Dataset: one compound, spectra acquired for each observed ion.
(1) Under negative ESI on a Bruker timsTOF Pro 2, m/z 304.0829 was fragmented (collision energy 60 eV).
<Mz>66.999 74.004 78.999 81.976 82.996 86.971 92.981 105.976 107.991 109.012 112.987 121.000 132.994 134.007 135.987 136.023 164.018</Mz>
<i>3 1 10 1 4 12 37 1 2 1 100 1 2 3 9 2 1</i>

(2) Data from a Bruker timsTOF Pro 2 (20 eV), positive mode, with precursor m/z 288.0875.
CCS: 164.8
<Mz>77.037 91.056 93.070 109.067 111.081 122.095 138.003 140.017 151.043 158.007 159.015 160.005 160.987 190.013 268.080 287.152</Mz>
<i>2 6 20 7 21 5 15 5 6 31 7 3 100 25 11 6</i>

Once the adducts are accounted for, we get 305.0902 from 304.0829 as [M-H]-, 305.0908 from 288.0875 as [M+H-H2O]+.
Identify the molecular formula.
C13H17F2NO3S
Q: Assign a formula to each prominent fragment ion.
from the [M+H-H2O]+ precursor, 190.013 C7H6F2NOS+, 160.987 C6H3F2OS+, 158.007 C6H5FNOS+, 111.081 C7H11O+, 93.070 C7H9+
Compound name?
2-(difluoromethyl)-N-[2-(4-hydroxyoxan-4-yl)ethyl]thiophene-3-carboxamide
What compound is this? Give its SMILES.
O=C(NCCC1(O)CCOCC1)c1ccsc1C(F)F
